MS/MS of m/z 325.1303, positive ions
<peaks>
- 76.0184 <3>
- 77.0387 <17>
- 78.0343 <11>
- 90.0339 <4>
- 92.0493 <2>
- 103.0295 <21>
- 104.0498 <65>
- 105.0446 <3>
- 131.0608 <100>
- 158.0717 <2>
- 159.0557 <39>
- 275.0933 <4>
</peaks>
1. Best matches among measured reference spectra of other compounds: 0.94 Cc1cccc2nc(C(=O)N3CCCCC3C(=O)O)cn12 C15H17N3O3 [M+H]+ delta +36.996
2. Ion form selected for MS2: [M+H]+
3. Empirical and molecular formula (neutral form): C17H16N4O3
4. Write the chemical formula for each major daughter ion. 159.0557 C9H7N2O+; 131.0608 C8H7N2+; 104.0498 C7H6N+
5. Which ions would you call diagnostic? 77.0387 = phenyl
6. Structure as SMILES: COC(=O)Nc1ccc(NC(=O)c2cn3c(C)cccc3n2)cc1
7. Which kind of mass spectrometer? Bruker timsTOF Pro 2
8. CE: 60 eV
9. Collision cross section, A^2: 173.9
